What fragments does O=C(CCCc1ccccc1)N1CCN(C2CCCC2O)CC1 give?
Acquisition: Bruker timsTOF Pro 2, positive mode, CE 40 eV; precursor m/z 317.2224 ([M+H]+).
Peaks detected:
tall | 91.0549 [C7H7+]	171.1498 [C9H19N2O+]
medium | 87.0923 [C4H11N2+]	110.0971 [C7H12N+]	128.1077 [C7H14NO+]	129.0704 [C10H9+]	147.0815 [C10H11O+]	153.1393 [C9H17N2+]	190.1232 [C12H16NO+]	216.1388 [C14H18NO+]
short | 85.0767 [C4H9N2+]	169.1343 [C9H17N2O+]
CCS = 175.3
